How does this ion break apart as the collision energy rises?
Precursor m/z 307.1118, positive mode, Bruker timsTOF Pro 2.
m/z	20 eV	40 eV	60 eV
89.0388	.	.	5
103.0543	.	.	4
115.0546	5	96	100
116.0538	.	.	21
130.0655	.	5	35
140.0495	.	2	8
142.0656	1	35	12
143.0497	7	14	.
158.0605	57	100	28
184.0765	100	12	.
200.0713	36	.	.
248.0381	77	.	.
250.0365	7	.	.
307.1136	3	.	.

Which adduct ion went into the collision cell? [M+H]+. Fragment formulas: 248.0381 C12H10NO3S+, 184.0765 C12H10NO+, 142.0656 C10H8N+. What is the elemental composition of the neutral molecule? C15H18N2O3S. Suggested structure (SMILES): CCN(C)S(=O)(=O)c1ccc(NC(C)=O)c2ccccc12.
